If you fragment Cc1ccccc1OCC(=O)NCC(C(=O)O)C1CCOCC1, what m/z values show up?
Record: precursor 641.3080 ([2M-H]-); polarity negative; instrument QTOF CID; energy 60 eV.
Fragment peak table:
```text
164.072 ... 999
320.150 ... 685
106.066 ... 533
107.050 ... 166
172.098 ... 115
```
